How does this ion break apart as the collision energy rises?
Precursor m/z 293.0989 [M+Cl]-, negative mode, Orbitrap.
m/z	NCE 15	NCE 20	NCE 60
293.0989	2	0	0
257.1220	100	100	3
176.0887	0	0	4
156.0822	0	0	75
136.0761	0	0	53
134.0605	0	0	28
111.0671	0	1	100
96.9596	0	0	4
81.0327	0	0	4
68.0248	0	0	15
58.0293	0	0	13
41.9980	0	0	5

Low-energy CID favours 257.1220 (C11H15F2N4O-), whereas high-energy CID favours 111.0671 (C4H7N4-).
Which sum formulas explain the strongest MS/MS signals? 257.1220 C11H15F2N4O-; 136.0761 C8H10NO-; 134.0605 C8H8NO-; 111.0671 C4H7N4-; 68.0248 C2H2N3-; 58.0293 C2H4NO-. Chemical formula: C11H16F2N4O. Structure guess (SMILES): CN(Cc1ncn[nH]1)C(=O)C1CCC(F)(F)CC1.
